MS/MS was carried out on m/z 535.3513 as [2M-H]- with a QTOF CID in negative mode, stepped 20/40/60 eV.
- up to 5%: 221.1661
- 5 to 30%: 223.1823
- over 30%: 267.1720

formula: C14H24N2O3
precursor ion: C28H47N4O6-
fragments: 267.1720 C14H23N2O3-; 223.1823 C13H23N2O-
smiles: O=C(O)C1CC1C(=O)NCCNC1CCCCCC1
